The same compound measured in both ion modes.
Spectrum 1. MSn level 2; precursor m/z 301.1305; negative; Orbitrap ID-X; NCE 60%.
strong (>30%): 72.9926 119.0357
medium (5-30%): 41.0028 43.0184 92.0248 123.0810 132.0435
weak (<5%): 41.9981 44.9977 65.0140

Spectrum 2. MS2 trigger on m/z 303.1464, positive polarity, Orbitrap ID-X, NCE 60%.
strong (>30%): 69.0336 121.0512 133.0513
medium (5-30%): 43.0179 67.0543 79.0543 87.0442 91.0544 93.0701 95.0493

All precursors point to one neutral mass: 302.1378 from 301.1305 as [M-H]-, 302.1391 from 303.1464 as [M+H]+.
Give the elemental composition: C15H18N4O3. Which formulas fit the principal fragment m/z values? from the [M-H]- precursor, 123.0810 C8H11O-, 119.0357 C5H3N4-, 92.0248 C4H2N3-, 72.9926 C2HO3-, 43.0184 C2H3O-. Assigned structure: N#Cc1cncnc1N1CCC(C2CCC(C(=O)O)O2)CC1.
